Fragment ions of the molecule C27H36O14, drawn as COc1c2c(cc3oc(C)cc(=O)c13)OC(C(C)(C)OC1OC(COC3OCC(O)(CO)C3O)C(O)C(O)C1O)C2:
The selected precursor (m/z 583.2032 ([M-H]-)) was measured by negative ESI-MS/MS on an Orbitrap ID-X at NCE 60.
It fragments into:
> (59.0132, 100%) [C2H3O2-]
> (71.0132, 57%) [C3H3O2-]
> (89.0237, 54%) [C3H5O3-]
> (99.0081, 48%) [C4H3O3-]
> (101.0237, 22%) [C4H5O3-]
> (239.0707, 17%) [C15H11O3-]
> (271.0959, 46%) [C16H15O4-]
